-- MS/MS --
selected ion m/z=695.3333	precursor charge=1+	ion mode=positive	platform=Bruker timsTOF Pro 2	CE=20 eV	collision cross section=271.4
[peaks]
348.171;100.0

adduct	[2M+H]+
formula	C21H21N3O2
